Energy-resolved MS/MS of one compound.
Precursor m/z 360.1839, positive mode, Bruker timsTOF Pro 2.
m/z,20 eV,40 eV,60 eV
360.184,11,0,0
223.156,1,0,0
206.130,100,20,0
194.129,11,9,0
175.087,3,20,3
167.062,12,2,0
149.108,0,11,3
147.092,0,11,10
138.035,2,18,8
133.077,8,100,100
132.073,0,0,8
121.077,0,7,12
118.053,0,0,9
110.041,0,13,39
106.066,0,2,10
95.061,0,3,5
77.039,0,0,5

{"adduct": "[M+H]+", "fragments": "175.087 C10H11N2O+; 167.062 C8H8FN2O+; 149.108 C9H13N2+; 147.092 C9H11N2+; 138.035 C7H5FNO+; 133.077 C8H9N2+; 110.041 C6H5FN+", "formula": "C18H22FN5O2", "smiles": "CN1C(=O)CCC(CNC(=O)Cc2ncccc2F)C1c1cnn(C)c1"}
